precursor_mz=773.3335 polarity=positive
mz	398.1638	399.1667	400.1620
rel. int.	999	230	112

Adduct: [2M+Na]+
Formula: C18H25N5O2S
Precursor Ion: C36H50N10NaO4S2+
Instrument: Bruker timsTOF Pro 2
Collision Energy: 40 eV
Ccs: 283.4
